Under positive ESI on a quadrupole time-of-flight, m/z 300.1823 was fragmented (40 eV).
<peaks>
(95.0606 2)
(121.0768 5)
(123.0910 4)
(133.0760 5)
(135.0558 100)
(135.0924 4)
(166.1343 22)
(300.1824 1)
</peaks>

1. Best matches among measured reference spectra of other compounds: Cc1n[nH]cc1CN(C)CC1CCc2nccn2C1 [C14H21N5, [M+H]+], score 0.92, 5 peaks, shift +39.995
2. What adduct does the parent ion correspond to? [M+H]+
3. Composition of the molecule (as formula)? C16H21N5O
4. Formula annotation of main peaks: 166.1343 C9H16N3+, 135.0558 C7H7N2O+, 121.0768 C7H9N2+
5. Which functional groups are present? urea, pyridine, imidazole
6. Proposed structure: Cc1cc(NC(=O)N(C)CC2CCc3nccn3C2)ccn1
